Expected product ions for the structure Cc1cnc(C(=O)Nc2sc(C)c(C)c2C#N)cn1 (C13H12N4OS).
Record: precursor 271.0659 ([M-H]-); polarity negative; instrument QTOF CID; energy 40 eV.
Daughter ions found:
m/z 150.0242; 100 / 271.0656; 34 / 93.0455; 23 / 237.0787; 14 / 149.0178; 14 / 116.0361; 13 / 153.0129; 7 / 244.0542; 5.
CCS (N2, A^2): 165.1
